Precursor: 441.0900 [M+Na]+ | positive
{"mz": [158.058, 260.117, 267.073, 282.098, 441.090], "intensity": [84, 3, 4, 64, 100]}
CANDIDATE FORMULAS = C20H19FN2O5S (+2.2 ppm), C19H24ClFO5S (-2.2 ppm), C15H17F3N6O3S (-6.5 ppm), C15H23ClF3N2O4P (-6.8 ppm), C15H17ClF2N6O4 (+9.5 ppm); 255 CHNOPSFCl formulas within 10 ppm
FORMULA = C20H19FN2O5S
FRAGMENTS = 267.073 C13H12N2NaO3+, 158.058 C8H9NNaO+
NAME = N-[(furan-2-yl)methyl]-2-[N-(2-methoxyphenyl)-4-fluorobenzenesulfonamido]acetamide
SMILES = COc1ccccc1N(CC(=O)NCc1ccco1)S(=O)(=O)c1ccc(F)cc1
INSTRUMENT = Bruker timsTOF Pro 2
COLLISION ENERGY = stepped 20/40/60 eV
CCS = 196.8
